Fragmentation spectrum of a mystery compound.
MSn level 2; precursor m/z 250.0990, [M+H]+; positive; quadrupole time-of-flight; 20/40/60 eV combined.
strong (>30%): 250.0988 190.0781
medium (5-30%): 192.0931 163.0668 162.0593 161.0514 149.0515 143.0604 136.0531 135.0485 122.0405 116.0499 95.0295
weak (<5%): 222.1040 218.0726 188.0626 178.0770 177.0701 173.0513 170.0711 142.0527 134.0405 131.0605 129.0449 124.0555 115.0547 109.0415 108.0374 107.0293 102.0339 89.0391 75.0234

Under [M+H]+, neutral M equals 250.0990 - 1.0073 = 249.0917 Da.
14 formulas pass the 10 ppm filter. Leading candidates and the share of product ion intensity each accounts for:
C13H16NO2P -0.6 ppm, 48%
C12H12FN3O2 +1.5 ppm, 89%
C15H11N3O +6.1 ppm, 46%
C7H12F5N3O +6.7 ppm, 30%
C7H15N5O3S +8.7 ppm, 63%
The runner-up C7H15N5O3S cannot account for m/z 116.0499, which C12H12FN3O2 explains as C8H6N+.
Fragment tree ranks C12H12FN3O2 first (+1.5 ppm, RDBE 8).
Reading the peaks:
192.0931 C10H11FN3+, loss of C2H2O2
190.0781 C10H9FN3+, loss of C2H4O2
163.0668 C9H8FN2+, loss of C3H5NO2
162.0593 C9H7FN2+, loss of C3H6NO2
135.0485 C8H6FN+, loss of C4H7N2O2
Pieces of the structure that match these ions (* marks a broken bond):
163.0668 *c1ccc(-n2cccn2)c(F)c1
162.0593 *c1ccc(-n2cccn2)c(F)c1
Conclusion: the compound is COCC(=O)Nc1ccc(-n2cccn2)c(F)c1, formula C12H12FN3O2.
